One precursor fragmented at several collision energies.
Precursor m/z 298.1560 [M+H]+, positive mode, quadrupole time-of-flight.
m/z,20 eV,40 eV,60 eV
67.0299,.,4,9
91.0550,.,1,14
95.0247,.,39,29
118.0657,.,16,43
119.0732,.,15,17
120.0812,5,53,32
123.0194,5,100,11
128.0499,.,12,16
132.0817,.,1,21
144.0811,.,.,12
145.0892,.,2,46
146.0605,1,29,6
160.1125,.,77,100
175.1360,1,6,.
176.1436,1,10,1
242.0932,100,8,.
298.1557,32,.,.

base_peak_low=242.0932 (C13H12N3O2+); base_peak_high=160.1125 (C11H14N+)
{"fragments": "242.0932 C13H12N3O2+; 160.1125 C11H14N+; 146.0605 C9H8NO+; 145.0892 C10H11N+; 144.0811 C10H10N+; 128.0499 C9H6N+; 123.0194 C5H3N2O2+; 120.0812 C8H10N+", "formula": "C17H19N3O2", "smiles": "CC(C)(C)c1ccc2c(c1)CCN2C(=O)c1ccc(=O)[nH]n1"}
